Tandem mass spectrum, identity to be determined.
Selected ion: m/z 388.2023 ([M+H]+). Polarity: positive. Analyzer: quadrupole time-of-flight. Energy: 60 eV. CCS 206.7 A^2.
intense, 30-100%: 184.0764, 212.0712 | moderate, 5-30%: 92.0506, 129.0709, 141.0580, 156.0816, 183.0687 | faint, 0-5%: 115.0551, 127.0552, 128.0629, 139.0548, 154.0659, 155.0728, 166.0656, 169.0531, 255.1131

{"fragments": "212.0712 C13H10NO2+; 184.0764 C12H10NO+; 183.0687 C12H9NO+; 156.0816 C11H10N+; 154.0659 C11H8N+; 141.0580 C10H7N+; 129.0709 C10H9+; 92.0506 C6H6N+", "formula": "C24H25N3O2", "smiles": "Cc1ccnc(Oc2ccc(C(=O)N3CCN(C)CC3c3ccccc3)cc2)c1"}
